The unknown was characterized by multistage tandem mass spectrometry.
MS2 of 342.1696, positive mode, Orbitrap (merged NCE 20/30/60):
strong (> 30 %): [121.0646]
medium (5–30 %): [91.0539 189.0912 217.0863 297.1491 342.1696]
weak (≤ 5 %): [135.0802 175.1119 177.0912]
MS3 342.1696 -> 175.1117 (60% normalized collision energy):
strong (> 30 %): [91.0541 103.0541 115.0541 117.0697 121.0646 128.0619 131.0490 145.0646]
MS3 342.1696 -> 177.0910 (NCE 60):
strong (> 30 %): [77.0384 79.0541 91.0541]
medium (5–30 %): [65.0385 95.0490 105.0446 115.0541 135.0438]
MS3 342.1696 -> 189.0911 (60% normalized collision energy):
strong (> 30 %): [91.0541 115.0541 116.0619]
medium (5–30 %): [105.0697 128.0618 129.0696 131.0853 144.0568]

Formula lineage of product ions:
C20H24NO4+ -(C9H11NO2)-> C11H13O2+
C20H24NO4+ -(C8H11NO2)-> C12H13O2+
1. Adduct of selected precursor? [M+H]+
2. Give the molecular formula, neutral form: C20H23NO4
3. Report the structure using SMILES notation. COc1cccc(CNC(=O)COc2cccc3c2OC(C)(C)C3)c1
4. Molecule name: 2-[(2,2-dimethyl-2,3-dihydro-1-benzofuran-7-yl)oxy]-N-[(3-methoxyphenyl)methyl]acetamide
